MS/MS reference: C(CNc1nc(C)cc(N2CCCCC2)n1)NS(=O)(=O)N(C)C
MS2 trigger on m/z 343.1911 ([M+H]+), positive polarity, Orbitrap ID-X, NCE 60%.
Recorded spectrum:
Large: 205.145 [C11H17N4+] | Medium: 177.113 [C9H13N4+] / 298.134 | Small: 91.054 / 120.080 / 150.102 [C8H12N3+] / 194.129 / 206.152 [C11H18N4+]
